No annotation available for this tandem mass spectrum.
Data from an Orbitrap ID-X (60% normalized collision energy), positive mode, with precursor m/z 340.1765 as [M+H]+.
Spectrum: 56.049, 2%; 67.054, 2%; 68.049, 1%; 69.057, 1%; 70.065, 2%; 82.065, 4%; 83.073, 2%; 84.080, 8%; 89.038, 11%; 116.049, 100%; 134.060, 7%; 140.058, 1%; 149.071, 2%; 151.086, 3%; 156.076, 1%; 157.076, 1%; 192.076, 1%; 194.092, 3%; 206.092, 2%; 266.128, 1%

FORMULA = C18H21N5O2
GROUPS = primary amine; nitrile; benzene ring; piperidine; pyrimidine
NAME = Alogliptin
SMILES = Cn1c(=O)cc(N2CCCC(N)C2)n(Cc2ccccc2C#N)c1=O
